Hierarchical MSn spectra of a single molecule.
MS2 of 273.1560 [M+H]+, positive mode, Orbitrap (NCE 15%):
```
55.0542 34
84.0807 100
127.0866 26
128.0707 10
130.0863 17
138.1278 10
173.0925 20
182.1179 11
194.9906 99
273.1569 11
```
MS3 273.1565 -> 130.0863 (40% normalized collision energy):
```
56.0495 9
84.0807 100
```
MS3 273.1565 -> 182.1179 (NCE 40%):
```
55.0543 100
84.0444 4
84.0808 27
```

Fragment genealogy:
C11H21N4O4+ -(C5H9N3O2)-> C6H12NO2+
C11H21N4O4+ -(CH5N3O2)-> C10H16NO2+
Elemental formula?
C11H20N4O4
Translate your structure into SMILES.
CC1(CCOC(=O)NCCCCC(N)C(=O)O)N=N1
